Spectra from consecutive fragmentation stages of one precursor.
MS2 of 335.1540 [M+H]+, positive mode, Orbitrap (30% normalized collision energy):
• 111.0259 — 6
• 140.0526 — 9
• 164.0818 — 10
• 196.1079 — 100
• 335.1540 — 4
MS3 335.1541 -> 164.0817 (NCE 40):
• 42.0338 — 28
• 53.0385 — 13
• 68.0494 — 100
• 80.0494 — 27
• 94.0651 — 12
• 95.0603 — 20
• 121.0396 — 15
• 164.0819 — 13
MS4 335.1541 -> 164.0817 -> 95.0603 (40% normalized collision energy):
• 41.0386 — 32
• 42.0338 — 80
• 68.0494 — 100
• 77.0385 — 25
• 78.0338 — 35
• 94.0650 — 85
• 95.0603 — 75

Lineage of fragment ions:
C16H23N4O2S+ -(C8H13NOS)-> C8H10N3O+ -(C3H3NO)-> C5H7N2+
- Which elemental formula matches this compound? C16H22N4O2S
- Candidate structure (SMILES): COCCn1nc(C)c(NC(=O)N2CCc3sccc3C2)c1C
